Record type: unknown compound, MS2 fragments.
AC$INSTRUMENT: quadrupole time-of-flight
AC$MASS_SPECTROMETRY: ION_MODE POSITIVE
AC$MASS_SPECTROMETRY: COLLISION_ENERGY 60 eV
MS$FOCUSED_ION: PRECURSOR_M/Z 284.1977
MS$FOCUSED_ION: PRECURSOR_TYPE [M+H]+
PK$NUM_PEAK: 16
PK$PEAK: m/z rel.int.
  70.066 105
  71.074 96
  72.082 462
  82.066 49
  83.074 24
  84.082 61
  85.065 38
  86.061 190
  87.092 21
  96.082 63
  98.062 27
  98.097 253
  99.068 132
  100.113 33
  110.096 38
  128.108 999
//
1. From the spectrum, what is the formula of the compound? C14H25N3O3
2. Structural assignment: CC(=O)N1CCN(C(=O)CN2CCOCC(C)C2)CC1
